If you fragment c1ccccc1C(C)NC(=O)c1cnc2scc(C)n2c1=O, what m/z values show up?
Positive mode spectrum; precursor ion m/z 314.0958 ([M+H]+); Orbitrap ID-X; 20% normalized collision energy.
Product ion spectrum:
+++ [>30%]: [211.0171, 210.0331 [C8H8N3O2S+], 105.0696 [C8H9+], 193.0065 [C8H5N2O2S+]]
